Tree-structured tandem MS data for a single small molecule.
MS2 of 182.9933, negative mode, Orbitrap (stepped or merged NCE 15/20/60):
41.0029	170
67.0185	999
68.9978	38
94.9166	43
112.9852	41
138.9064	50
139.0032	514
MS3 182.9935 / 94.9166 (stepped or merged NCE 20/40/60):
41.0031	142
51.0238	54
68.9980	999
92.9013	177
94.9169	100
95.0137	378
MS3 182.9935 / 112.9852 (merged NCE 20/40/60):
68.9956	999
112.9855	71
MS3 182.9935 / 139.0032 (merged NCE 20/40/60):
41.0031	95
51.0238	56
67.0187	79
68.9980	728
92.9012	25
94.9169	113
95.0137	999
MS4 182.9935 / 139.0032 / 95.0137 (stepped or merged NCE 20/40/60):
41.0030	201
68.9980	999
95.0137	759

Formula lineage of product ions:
C7H3O6-, minus CO2 gives C6H3O4-, minus CO2 gives C5H3O2-
Q: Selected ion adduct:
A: [M-H]-
Q: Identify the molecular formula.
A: C7H4O6
Q: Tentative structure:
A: O=C(O)c1cc(=O)cc(C(=O)O)o1
Q: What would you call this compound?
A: Chelidonic acid
Q: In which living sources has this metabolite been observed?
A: Chelidonium majus
